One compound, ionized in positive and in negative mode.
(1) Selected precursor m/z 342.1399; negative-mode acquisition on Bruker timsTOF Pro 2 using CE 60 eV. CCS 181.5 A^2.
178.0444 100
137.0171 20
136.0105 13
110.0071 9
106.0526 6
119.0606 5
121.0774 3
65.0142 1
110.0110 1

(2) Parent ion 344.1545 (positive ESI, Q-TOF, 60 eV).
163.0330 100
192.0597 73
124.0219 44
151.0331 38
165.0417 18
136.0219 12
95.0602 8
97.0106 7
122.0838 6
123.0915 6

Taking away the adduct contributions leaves 343.1472 from 342.1399 as [M-H]-; 343.1472 from 344.1545 as [M+H]+.
Formula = C17H21N5OS
Fragments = from the [M-H]- precursor, 178.0444 C8H8N3S-, 121.0774 C7H9N2-, 119.0606 C7H7N2-, 106.0526 C6H6N2-
Name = 2,5-dimethyl-N-{[(2R,3S)-2-(1-methyl-1H-pyrazol-5-yl)oxolan-3-yl]methyl}thieno[2,3-d]pyrimidin-4-amine
Smiles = Cc1nc(NCC2CCOC2c2ccnn2C)c2c(C)csc2n1
